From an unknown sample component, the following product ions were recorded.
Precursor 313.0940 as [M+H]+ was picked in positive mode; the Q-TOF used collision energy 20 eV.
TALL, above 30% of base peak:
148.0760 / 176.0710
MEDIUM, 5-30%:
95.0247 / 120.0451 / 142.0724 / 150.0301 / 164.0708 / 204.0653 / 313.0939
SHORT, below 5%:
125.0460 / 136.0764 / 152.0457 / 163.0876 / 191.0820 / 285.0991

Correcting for [M+H]+, the parent compound comes out at 313.0940 - 1.0073 = 312.0867 Da.
56 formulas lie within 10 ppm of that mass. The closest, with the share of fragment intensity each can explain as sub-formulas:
C12H13FN4O5 -0.9 ppm, 100%
C13H17N2O5P -2.5 ppm, 100%
C15H12N4O4 +2.8 ppm, 100%
C14H17ClN2O4 -3.1 ppm, 100%
C13H9FN8O -5.2 ppm, 100%
Rather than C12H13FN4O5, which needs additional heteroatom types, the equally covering C15H12N4O4 is selected (+2.8 ppm, RDBE 12).
Fragment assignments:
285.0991 C14H13N4O3+, loss of carbon monoxide (CO)
176.0710 C10H10NO2+, loss of C5H3N3O2
164.0708 C9H10NO2+, loss of C6H3N3O2
150.0301 C6H4N3O2+, loss of C9H9NO2
148.0760 C9H10NO+, loss of C6H3N3O3
136.0764 C8H10NO+, loss of C7H3N3O3
120.0451 C7H6NO+, loss of C8H7N3O3
Compound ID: 2-methyl-4-{[3-(1,3-oxazol-4-yl)-1,2,4-oxadiazol-5-yl]methyl}-3,4-dihydro-2H-1,4-benzoxazin-3-one; molecular formula C15H12N4O4; SMILES CC1Oc2ccccc2N(Cc2nc(-c3cocn3)no2)C1=O
